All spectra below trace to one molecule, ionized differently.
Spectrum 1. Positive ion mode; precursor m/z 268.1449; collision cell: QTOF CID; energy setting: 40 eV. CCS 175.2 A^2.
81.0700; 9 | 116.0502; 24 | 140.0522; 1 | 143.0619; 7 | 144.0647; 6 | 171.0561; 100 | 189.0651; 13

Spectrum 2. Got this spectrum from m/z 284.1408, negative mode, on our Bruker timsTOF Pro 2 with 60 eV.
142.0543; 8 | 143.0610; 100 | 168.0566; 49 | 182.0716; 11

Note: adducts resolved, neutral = 285.1482 from 268.1449 as [M+H-H2O]+; 285.1481 from 284.1408 as [M-H]-.
formula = C16H19N3O2
fragments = from the [M+H-H2O]+ precursor, 171.0561 C10H7N2O+; 143.0619 C9H7N2+; 81.0700 C6H9+
smiles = O=C(NCC1(O)CCCC1)c1c[nH]c(-c2ccccc2)n1
